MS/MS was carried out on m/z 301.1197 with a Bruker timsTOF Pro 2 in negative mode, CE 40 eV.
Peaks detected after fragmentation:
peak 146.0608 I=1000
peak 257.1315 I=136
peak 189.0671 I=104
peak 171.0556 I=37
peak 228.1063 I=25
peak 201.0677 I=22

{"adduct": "[M-H]-", "fragments": "257.1315 C15H17N2O2-, 189.0671 C10H9N2O2-, 146.0608 C9H8NO-", "neutral_losses": "CO2 (carbon dioxide) to 257.1315", "formula": "C16H18N2O4", "rdbe": "9", "groups": "carboxylic acid, amide, lactam, benzene ring, pyrrolidine", "smiles": "CC1(C(=O)O)CCN(C(=O)c2ccc3c(c2)CCC(=O)N3)C1"}
